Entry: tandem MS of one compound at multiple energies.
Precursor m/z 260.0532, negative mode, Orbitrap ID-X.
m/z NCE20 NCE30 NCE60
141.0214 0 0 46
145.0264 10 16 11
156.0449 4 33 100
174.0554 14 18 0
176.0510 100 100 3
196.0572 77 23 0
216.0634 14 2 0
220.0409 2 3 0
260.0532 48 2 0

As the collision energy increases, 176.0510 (C10H7FNO-) gives way to 156.0449 (C10H6NO-) as the dominant ion.
Ion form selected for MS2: [M-H]-. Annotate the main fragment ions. 216.0634 C10H9F3NO-, 196.0572 C10H8F2NO-, 176.0510 C10H7FNO-, 174.0554 C10H8NO2-, 156.0449 C10H6NO-, 145.0264 C7H4F3-. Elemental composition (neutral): C11H10F3NO3. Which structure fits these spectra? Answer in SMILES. CN(CC(=O)O)C(=O)c1cccc(C(F)(F)F)c1.
